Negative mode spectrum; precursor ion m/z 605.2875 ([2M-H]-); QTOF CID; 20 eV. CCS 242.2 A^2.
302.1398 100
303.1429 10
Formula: C17H21NO4
